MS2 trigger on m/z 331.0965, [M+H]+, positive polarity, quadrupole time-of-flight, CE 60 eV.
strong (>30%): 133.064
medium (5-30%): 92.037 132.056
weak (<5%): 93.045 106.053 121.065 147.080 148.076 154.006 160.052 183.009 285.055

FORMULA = C16H15ClN4O2
SMILES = COc1ccc(Cl)cc1N(C)C(=O)c1cnc2[nH]c(C)nc2c1
